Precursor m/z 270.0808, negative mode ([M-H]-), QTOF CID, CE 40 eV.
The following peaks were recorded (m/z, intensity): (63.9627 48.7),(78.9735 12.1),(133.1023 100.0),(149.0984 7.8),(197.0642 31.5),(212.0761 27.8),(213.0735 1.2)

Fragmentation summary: 212.0761 C10H14NO2S-; 197.0642 C10H13O2S-; 133.1023 C10H13-; 78.9735 HNO2S-; 63.9627 O2S-. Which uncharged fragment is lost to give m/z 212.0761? C2H2O2. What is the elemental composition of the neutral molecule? C12H17NO4S. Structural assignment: Cc1cc(C)c(C)c(S(=O)(=O)NCC(=O)O)c1C.
